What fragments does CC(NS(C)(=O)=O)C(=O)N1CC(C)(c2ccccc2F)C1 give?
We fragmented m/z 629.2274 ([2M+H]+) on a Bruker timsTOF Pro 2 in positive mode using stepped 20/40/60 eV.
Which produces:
mz = 122.0267, intensity = 4, id = C3H8NO2S+
mz = 148.0637, intensity = 2
mz = 149.0756, intensity = 4, id = C10H10F+
mz = 150.0808, intensity = 2
mz = 194.0995, intensity = 6
mz = 272.0755, intensity = 6
mz = 315.1175, intensity = 100, id = C14H20FN2O3S+
